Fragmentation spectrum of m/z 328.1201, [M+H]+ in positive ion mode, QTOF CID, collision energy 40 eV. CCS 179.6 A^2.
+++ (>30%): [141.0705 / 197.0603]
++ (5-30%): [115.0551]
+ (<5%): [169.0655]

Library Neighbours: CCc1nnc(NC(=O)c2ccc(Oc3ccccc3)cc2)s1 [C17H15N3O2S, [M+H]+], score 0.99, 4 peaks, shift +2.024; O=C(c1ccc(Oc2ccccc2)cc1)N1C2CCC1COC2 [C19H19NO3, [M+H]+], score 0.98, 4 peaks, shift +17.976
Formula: C18H17NO5
Name: 4-(4-phenoxybenzoyl)morpholine-3-carboxylic acid
Smiles: O=C(O)C1COCCN1C(=O)c1ccc(Oc2ccccc2)cc1
